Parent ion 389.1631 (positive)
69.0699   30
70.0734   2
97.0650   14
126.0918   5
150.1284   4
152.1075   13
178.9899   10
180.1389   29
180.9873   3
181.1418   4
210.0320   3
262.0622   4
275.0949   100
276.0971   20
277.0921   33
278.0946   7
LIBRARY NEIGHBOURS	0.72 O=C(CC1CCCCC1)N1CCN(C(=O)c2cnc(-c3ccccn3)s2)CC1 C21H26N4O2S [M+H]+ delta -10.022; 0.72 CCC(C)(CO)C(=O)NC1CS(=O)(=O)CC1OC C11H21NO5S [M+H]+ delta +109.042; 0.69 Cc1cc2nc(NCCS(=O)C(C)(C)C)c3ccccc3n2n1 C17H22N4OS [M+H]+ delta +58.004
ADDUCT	[M+H]+
FORMULA	C21H25ClN2O3
FRAGMENTS	275.0949 C15H16ClN2O+, 180.1389 C11H18NO+, 178.9899 C9H4ClO2+, 152.1075 C9H14NO+, 150.1284 C10H16N+, 126.0918 C7H12NO+, 97.0650 C6H9O+, 69.0699 C5H9+
GROUPS	amide; benzene ring; pyrrolidine; furan; aryl chloride
SMILES	CN(CC1CCCN1C(=O)C1(C)CCC1)C(=O)c1cc2cccc(Cl)c2o1
INSTRUMENT	Bruker timsTOF Pro 2
COLLISION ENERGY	40 eV
CCS	196.9
